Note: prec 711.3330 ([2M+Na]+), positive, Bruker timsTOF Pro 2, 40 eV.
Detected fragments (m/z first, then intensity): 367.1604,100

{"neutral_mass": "344.1712", "formula": "C17H23F3N2O2", "fragments": "367.1604 C17H23F3N2NaO2+", "rdbe": "6"}
